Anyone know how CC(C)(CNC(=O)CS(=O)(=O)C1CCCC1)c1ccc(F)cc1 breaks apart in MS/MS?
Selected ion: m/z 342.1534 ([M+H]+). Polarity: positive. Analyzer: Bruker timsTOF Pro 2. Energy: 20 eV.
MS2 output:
s [above 30% of base peak]: 109.0454,124.0069,151.0925,192.0694,210.1297,246.1162,342.1539. m [5-30%]: 105.9966,114.0919,164.0711,194.0669,194.0979,256.0806,274.0915. w [below 5%]: 123.0611,126.0015,178.0528,209.1204.
